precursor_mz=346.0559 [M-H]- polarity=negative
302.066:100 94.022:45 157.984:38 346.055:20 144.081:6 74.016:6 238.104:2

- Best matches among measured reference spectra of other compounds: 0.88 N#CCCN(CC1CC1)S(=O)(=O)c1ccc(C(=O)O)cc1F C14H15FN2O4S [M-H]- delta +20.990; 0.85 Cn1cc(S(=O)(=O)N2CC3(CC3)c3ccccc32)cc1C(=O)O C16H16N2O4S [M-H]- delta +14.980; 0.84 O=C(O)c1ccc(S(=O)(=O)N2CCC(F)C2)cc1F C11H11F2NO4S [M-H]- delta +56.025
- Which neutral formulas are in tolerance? C17H14FNO4S (+1.2 ppm), C11H19ClFNO6S (+7.5 ppm), C10H19FNO7PS (+8.0 ppm), C14H18FNO4S2 (-8.5 ppm); 99 CHNOPSFCl formulas within 10 ppm
- Molecular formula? C17H14FNO4S
- Structure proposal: O=C(O)c1ccc(S(=O)(=O)N2CC3(CC3)c3ccccc32)c(F)c1
- Instrument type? Bruker timsTOF Pro 2
- Which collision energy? stepped 20/40/60 eV
- CCS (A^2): 178.4
